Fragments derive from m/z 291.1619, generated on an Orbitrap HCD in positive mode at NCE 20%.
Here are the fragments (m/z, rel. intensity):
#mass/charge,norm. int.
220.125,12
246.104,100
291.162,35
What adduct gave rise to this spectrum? [M+H]+. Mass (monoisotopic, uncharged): 290.1543. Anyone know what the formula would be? C15H19FN4O. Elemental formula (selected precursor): C15H20FN4O+. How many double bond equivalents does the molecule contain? 8. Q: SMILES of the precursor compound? c1ccc2[nH]c(C3CCN(C(=O)NCC)CC3)nc2c1F.
